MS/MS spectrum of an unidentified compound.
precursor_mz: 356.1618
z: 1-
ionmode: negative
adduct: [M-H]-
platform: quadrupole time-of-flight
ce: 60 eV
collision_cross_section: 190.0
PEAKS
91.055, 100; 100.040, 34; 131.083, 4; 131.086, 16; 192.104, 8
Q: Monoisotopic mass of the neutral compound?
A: 357.1689
Q: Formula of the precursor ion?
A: C19H22N3O4-
Q: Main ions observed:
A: 131.086 C10H11-; 100.040 C4H6NO2-; 91.055 C7H7-
Q: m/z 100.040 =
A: C4H6NO2-
Q: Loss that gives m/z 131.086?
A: C9H11N3O4
Q: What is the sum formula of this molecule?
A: C19H23N3O4
Q: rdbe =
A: 10
Q: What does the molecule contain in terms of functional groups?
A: carboxylic acid, urea, benzene ring, pyridine
Q: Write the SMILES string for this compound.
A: Cc1cc(=O)n(C)cc1NC(=O)NC(CCC(=O)O)Cc1ccccc1
